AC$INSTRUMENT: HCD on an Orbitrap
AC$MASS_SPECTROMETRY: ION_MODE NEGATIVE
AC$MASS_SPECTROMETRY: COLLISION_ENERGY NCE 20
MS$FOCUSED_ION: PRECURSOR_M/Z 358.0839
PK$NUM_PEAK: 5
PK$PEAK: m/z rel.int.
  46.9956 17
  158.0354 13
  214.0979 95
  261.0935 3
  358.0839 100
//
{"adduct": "[M-H]-", "candidate_formulas": "C15H16F3N3O2S (-1.0 ppm), C21H9N7 (-2.1 ppm), C12H23ClNO7P (+3.1 ppm), C11H18N7O3PS (-4.9 ppm); 56 CHNOPSFCl formulas within 5 ppm", "formula": "C15H16F3N3O2S", "smiles": "CSCC(C)(C)C(=O)Nc1ccc(-c2noc(C(F)(F)F)n2)cc1"}
